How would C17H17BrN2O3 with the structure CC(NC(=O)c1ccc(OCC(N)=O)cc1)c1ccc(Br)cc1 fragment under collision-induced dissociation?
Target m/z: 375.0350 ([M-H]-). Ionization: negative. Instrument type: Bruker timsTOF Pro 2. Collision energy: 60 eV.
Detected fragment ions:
#	MZ	intensity %
1	78.919	11
2	92.027	100
3	93.037	15
CCS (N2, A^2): 195.2
